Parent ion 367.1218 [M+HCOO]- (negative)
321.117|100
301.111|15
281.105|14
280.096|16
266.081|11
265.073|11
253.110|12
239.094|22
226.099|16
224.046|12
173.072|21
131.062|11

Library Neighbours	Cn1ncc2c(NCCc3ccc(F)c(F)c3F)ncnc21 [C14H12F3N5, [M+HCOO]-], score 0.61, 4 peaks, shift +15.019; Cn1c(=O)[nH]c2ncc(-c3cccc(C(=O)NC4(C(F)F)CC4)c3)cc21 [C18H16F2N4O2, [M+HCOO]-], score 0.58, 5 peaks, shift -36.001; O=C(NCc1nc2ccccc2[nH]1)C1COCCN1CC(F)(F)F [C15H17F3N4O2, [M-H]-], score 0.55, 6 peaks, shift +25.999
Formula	C15H16F2N4O2
Fragments	321.117 C15H15F2N4O2-; 239.094 C13H11N4O-; 173.072 C10H9N2O-
Groups	amide; benzene ring; pyrazole
Smiles	CC(=O)Nc1cc(C(=O)Nc2cnn(C)c2C(F)F)ccc1C
Instrument	Orbitrap ID-X, MSn scans merged into one pseudo-MS2
Collision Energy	NCE 15/20/40/60 merged
